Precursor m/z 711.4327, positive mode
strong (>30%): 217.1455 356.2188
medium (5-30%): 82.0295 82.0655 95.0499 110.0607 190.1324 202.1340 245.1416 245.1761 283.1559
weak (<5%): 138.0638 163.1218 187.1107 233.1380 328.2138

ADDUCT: [2M+H]+
NEUTRAL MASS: 355.2121
FORMULA: C18H25N7O
FRAGMENTS: 356.2188 C18H26N7O+; 245.1416 C13H17N4O+; 217.1455 C12H17N4+; 202.1340 C12H16N3+; 190.1324 C11H16N3+; 110.0607 C6H8NO+; 95.0499 C6H7O+; 82.0655 C5H8N+
SMILES: CCn1nnc(C)c1C(=O)N1CC(c2nc(C3CC3)n[nH]2)C(C2CC2)C1
INSTRUMENT: Bruker timsTOF Pro 2
COLLISION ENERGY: 60 eV
CCS: 286.6
